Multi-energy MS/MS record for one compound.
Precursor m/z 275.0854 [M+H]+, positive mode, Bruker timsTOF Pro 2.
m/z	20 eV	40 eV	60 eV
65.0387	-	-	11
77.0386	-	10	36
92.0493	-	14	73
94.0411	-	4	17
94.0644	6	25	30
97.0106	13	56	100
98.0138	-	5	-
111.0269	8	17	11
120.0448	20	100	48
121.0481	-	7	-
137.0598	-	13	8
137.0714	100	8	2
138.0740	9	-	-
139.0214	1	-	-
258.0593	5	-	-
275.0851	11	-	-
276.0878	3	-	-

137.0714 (C7H9N2O+) is most intense at low collision energy but is overtaken by 97.0106 (C5H5S+) at high collision energy.
Fragments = 137.0714 C7H9N2O+, 120.0448 C7H6NO+, 111.0269 C6H7S+, 97.0106 C5H5S+, 94.0644 C6H8N+, 92.0493 C6H6N+, 77.0386 C6H5+
Formula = C14H14N2O2S
Smiles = NC(=O)c1ccc(NC(=O)CCc2ccsc2)cc1
